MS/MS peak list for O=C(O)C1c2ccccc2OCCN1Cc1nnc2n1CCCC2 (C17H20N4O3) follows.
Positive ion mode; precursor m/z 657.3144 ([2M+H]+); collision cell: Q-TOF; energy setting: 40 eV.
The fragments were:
124.0875,0.05 162.0886,0.05 162.0924,0.03 329.1603,1.00
